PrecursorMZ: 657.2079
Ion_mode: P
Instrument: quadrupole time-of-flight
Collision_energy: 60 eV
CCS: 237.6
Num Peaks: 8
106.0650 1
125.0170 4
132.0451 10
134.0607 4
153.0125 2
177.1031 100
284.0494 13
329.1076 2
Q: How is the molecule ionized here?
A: [2M+H]+
Q: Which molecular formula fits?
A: C16H16N4O2S
Q: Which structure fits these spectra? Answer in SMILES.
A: CN(C)C(=O)c1cccc(NCc2nc(-c3cccs3)no2)c1
